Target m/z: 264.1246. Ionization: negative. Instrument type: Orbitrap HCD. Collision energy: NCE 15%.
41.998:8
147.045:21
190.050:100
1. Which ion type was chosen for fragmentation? [M-H]-
2. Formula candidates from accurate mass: C14H19NO4 (+1.8 ppm), C11H20FNO5 (-2.5 ppm), C12H21F2NOS (+2.6 ppm), C7H16F5N5 (-2.7 ppm), C15H15N5 (-3.3 ppm); 7 CHNOPSFCl formulas within 5 ppm
3. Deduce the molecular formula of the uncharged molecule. C14H19NO4
4. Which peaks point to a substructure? 41.998 = cyanate
5. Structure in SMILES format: CC(C)(C)OC(=O)NC(Cc1ccccc1)C(=O)O
